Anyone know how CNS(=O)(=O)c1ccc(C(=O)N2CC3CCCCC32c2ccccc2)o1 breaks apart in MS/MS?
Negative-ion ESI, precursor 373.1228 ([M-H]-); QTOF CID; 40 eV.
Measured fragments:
Peak m/z:
63.9632; 64.9708; 81.0227; 84.0468; 91.9818; 93.9970; 96.0466; 110.0252; 112.0417; 123.0336; 136.0279; 144.9840; 157.1023; 160.0061; 203.0119; 294.1377
Relative intensity:
15; 21; 77; 13; 8; 46; 35; 100; 16; 7; 17; 26; 8; 7; 16; 56
ion:
O2S-; HO2S-; C4H3NO-; -; CH2NO2S-; CH4NO2S-; C5H6NO-; C5H4NO2-; -; C6H5NO2-; -; C4H3NO3S-; C12H13-; C5H6NO3S-; C6H7N2O4S-; -
Ion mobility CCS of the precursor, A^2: 185.1
